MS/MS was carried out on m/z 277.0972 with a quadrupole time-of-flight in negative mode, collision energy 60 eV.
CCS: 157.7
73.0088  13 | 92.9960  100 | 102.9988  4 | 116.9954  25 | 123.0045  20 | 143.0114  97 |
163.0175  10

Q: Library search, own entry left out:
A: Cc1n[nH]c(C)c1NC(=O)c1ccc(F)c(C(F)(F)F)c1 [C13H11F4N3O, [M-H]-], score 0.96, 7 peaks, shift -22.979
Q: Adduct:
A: [M-H]-
Q: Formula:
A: C12H14F4N2O
Q: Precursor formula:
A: C12H13F4N2O-
Q: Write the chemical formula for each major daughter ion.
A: 163.0175 C7H3F4-, 143.0114 C7H2F3-, 123.0045 C7HF2-, 73.0088 C6H-
Q: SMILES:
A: CC(CN)N(C)C(=O)c1cc(F)cc(C(F)(F)F)c1
